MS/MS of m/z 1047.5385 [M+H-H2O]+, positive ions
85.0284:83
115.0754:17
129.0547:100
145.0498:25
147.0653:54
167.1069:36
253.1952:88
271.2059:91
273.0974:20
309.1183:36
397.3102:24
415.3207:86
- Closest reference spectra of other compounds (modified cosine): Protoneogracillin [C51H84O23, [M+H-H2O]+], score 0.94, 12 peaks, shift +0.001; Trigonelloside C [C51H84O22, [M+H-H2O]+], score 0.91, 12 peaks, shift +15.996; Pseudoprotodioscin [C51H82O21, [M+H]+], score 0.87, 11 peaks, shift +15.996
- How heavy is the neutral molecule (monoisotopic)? 1064.5403
- Which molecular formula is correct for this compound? C51H84O23
- Ion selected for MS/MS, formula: C51H83O22+
- Key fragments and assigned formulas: 147.0653 C6H11O4+; 129.0547 C6H9O3+; 85.0284 C4H5O2+
- NP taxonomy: Terpenoids; Steroids
- Resolved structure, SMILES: CC(CCC1(O)OC2CC3C4CC=C5CC(OC6OC(CO)C(OC7OC(CO)C(O)C(O)C7O)C(O)C6OC6OC(C)C(O)C(O)C6O)CCC5(C)C4CCC3(C)C2C1C)COC1OC(CO)C(O)C(O)C1O
- What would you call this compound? Protodeltonin
- Documented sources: Balanites aegyptiaca, Trigonella foenum-graecum, Dioscorea sinoparviflora, Dioscorea saxatilis and others
- Instrument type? Orbitrap ID-X
- Collision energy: NCE 20%
